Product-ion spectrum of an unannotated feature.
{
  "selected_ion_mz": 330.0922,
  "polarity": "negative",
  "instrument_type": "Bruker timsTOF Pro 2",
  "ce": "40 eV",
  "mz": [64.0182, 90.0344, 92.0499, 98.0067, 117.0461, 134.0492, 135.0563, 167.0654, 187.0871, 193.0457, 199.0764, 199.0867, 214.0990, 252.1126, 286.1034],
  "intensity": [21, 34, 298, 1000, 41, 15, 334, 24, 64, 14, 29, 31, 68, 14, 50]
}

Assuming [M-H]-, what neutral mass results? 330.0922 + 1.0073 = 331.0995 Da.
Formula: C16H17N3O3S, +1.3 ppm, RDBE 10 (one of 66 candidates at 10 ppm).
Fragment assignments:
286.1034 C15H16N3OS-, loss of carbon dioxide (CO2)
187.0871 C11H11N2O-, loss of C5H5NO2S
135.0563 C7H7N2O-, loss of C9H9NO2S
117.0461 C7H5N2-, loss of C9H11NO3S
98.0067 C4H4NS-, loss of C12H12N2O3
92.0499 C6H6N-, loss of C10H10N2O3S
90.0344 C6H4N-, loss of C10H12N2O3S
Everything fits Cc1cnc(C(NC(=O)c2ccc(C(=O)O)c(C)n2)C2CC2)s1, a C16H17N3O3S molecule.
